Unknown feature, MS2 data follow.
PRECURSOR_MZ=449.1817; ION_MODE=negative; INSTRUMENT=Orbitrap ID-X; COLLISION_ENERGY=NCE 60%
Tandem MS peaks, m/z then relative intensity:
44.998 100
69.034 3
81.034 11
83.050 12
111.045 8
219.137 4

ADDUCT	[M+HCOO]-
NEUTRAL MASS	404.1835
PRECURSOR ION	C23H29O9-
FRAGMENTS	111.045 C6H7O2-, 83.050 C5H7O-, 81.034 C5H5O-, 69.034 C4H5O-, 44.998 CHO2-
FORMULA	C22H28O7
RDBE	9
CLASS	Naphthofurans
GROUPS	ester, lactone, alcohol, methoxy
SMILES	COC(=O)C=CC=CC(=O)OC1C=C2COC(=O)C2(O)C2(C)CCCC(C)(C)C12
